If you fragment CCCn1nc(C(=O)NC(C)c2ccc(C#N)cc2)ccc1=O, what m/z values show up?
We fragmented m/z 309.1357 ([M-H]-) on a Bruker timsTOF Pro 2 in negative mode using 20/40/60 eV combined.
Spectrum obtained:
≤ 5 %: 294.1154 [C16H14N4O2-] | 5–30 %: 102.0358 [C7H4N-]	171.0569 [C10H7N2O-] | > 30 %: 137.0723 [C7H9N2O-]	309.1367 [C17H17N4O2-]
